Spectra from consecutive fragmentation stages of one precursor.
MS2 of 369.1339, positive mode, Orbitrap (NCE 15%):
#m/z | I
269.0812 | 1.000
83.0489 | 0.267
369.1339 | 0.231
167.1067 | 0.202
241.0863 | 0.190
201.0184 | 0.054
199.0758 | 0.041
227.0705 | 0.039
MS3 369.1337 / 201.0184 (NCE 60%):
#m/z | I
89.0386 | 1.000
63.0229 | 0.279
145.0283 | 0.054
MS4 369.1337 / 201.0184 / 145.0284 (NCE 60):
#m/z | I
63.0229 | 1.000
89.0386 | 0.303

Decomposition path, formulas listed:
C21H21O6+, minus C10H16O2 gives C11H5O4+, minus C2O2 gives C9H5O2+
Q: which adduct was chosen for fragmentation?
[M+H-H2O]+
Formula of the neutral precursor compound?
C21H22O7
Name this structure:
Tomasin
Canonical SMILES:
CC=C(C)C(=O)OC(COc1c2occc2cc2ccc(=O)oc12)C(C)(C)O
